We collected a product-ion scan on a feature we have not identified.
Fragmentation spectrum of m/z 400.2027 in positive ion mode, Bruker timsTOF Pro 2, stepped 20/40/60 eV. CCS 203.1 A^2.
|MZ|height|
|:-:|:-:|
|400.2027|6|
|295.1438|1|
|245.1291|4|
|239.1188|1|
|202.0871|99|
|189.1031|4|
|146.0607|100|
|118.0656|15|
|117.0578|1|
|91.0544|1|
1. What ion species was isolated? [M+H]+
2. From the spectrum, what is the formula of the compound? C25H25N3O2
3. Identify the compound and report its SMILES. CCC(=O)N1CCc2cc(C(=O)N3CCn4cccc4C3c3ccccc3)ccc21
